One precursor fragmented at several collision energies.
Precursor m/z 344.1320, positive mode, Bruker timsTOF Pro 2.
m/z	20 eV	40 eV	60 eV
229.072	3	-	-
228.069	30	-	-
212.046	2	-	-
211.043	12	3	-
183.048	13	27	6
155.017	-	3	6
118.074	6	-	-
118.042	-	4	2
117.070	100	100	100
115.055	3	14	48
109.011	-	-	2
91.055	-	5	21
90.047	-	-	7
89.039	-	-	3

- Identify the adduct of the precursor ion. [M+H]+
- Composition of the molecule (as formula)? C19H21NO3S
- 2D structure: CCS(=O)(=O)c1cccc(CC(=O)NC2CCc3ccccc32)c1
